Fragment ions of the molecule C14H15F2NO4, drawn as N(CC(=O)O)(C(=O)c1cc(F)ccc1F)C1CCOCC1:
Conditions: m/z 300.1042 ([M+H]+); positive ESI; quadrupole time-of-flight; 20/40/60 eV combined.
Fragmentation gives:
# m/z|intensity|Annotation
216.047|26|C9H8F2NO3+
198.036|13|C9H6F2NO2+
170.041|23|C8H6F2NO+
141.015|100|C7H3F2O+
114.092|3|C6H12NO+
113.021|30|C6H3F2+
85.065|12|C5H9O+
83.049|2|C5H7O+
67.055|3|C5H7+
Collision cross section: 158.8
